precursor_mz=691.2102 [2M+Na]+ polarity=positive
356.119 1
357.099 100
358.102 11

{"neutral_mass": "334.1100", "formula": "C15H18N4O3S", "precursor_ion": "C30H36N8NaO6S2+", "instrument": "Bruker timsTOF Pro 2", "collision_energy": "20 eV", "ccs": "272.5"}
